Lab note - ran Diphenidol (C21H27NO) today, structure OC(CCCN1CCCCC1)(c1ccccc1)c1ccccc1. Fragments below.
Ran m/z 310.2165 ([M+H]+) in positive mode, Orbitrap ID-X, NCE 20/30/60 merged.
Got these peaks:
big peaks [> 30 %]: 292.207	129.070	91.054
mid-size peaks [5–30 %]: 128.062	310.218	98.096	124.112	207.117
